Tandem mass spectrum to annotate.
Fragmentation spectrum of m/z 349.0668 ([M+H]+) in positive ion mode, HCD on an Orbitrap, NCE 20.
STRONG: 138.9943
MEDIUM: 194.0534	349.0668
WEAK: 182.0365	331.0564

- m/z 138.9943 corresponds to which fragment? C7H4ClO+
- From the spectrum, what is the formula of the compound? C13H12ClF3N4O2
- rdbe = 8
- Best-matching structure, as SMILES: Cn1c(C(F)(F)F)nn(CCNC(=O)c2ccccc2Cl)c1=O
